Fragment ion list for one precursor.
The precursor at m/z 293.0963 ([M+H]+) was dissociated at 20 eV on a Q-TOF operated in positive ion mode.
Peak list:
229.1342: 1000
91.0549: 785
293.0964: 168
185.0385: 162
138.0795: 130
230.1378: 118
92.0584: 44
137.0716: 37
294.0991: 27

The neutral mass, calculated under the [M+H]+ assumption, is 293.0963 - 1.0073 = 292.0890 Da.
Of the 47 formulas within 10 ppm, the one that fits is C14H16N2O3S (+2.9 ppm, RDBE 8).
Fragment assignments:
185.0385 C7H9N2O2S+, loss of C7H8O
138.0795 C7H10N2O+, loss of C7H7O2S
137.0716 C7H9N2O+, loss of C7H8O2S
91.0549 C7H7+, loss of C7H10N2O3S; benzyl/tropylium
Fragment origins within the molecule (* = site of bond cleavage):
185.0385 *CS(=O)(=O)Nc1nc(C)ccc1*
138.0795 *Nc1nc(C)ccc1OC
137.0716 *Nc1nc(C)ccc1OC
91.0549 *Cc1ccccc1
Answer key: N-(3-methoxy-6-methylpyridin-2-yl)-1-phenylmethanesulfonamide (C14H16N2O3S); SMILES COc1ccc(C)nc1NS(=O)(=O)Cc1ccccc1
